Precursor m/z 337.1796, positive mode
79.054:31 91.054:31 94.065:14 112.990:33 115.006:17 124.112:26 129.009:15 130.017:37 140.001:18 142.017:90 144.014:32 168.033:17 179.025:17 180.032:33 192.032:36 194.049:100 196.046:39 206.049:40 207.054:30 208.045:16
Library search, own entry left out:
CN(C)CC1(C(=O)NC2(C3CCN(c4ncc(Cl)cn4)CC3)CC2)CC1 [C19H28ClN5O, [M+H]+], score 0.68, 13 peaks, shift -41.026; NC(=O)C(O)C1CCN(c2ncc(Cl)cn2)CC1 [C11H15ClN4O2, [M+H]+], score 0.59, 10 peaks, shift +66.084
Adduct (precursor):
[M+H]+
Which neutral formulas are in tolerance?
C12H22F2N6O3 (+0.5 ppm), C14H28N2O5S (+1.3 ppm), C17H25ClN4O (+1.9 ppm); 38 CHNOPSFCl formulas within 10 ppm
What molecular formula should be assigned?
C17H25ClN4O
Ion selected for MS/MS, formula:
C17H26ClN4O+
Interpreted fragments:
206.049 C10H9ClN3+; 194.049 C9H9ClN3+; 142.017 C5H5ClN3+
What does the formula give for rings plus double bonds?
7
Top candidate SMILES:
CCC(C)C(=O)NC1(C2CCN(c3ncc(Cl)cn3)CC2)CC1
So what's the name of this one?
N-{1-[1-(5-chloropyrimidin-2-yl)piperidin-4-yl]cyclopropyl}-2-methylbutanamide
MS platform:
Bruker timsTOF Pro 2
Energy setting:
60 eV
Collision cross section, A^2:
175.8
